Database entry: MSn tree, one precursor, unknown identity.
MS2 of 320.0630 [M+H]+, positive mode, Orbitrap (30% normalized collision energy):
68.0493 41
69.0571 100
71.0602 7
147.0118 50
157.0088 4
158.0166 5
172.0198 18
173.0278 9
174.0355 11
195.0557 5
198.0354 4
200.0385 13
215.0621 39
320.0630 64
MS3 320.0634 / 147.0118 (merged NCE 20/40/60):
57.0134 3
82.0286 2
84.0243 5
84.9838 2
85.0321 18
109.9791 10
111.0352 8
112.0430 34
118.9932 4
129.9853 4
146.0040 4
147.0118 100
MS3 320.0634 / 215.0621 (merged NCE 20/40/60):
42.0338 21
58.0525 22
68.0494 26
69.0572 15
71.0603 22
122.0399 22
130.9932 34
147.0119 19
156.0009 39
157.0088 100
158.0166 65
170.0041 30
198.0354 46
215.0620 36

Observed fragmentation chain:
C12H16ClFN3O2S+, minus C7H11NO2S gives C5H5ClFN2+
- Give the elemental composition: C12H15ClFN3O2S
- Proposed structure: O=S(=O)(C1CC1)N1CCN(c2ncc(Cl)cc2F)CC1
